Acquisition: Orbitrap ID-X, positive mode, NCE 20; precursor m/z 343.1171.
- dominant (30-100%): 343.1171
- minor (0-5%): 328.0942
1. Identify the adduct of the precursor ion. [M+H]+
2. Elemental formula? C19H18O6
3. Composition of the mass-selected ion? C19H19O6+
4. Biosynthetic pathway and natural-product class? Shikimates and Phenylpropanoids > Flavonoids > Flavonols
5. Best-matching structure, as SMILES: c1(OC)c(-c2ccc(OC)cc2)oc2cc(OC)cc(OC)c2c1=O
6. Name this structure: Tetramethylkaempferol
